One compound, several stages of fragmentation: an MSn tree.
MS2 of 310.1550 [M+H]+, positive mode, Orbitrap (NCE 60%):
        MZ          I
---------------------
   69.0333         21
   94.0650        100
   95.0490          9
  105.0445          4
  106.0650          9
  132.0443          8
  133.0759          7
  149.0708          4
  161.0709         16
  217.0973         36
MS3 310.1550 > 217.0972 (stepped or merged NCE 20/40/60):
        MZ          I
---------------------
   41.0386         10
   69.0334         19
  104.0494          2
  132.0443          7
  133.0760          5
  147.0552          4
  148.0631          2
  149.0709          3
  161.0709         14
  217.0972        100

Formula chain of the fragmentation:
C18H20N3O2+ -(C6H7N)-> C12H13N2O2+
Formula: C18H19N3O2
Smiles: Cc1ccc(NC(=O)Nc2ccccc2)cc1N1CCCC1=O
